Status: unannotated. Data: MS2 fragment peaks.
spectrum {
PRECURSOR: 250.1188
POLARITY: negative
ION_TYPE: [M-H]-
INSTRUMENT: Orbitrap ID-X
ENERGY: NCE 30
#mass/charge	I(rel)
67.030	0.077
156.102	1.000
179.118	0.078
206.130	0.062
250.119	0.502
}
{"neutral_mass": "251.1270", "precursor_ion": "C12H16N3O3-", "fragments": "206.130 C11H16N3O-, 156.102 C8H14NO2-, 67.030 C3H3N2-", "neutral_losses": "CO2 (carbon dioxide) to 206.130", "formula": "C12H17N3O3", "rdbe": "6", "groups": "carboxylic acid; amide; piperidine; pyrazole", "smiles": "O=C(O)CCC1CCN(C(=O)c2cn[nH]c2)CC1"}
